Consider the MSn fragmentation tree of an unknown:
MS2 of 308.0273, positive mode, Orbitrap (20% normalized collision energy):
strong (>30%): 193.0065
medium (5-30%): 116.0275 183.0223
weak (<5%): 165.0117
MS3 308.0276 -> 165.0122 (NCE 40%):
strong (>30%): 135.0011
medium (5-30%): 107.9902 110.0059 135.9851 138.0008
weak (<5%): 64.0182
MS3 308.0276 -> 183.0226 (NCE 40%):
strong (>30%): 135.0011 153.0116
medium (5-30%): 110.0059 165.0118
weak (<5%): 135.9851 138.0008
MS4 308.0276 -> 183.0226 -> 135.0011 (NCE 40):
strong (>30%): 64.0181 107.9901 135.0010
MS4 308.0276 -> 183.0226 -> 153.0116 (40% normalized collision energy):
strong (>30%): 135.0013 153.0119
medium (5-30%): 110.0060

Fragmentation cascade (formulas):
C11H10N5O2S2+ -(C4H5N3OS)-> C7H5N2OS+
Adduct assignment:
[M+H]+
MolecularFormula:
C11H9N5O2S2
Candidate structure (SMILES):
c1cc2c(=O)n(CC(=O)Nc3nnc(C)s3)cnc2s1
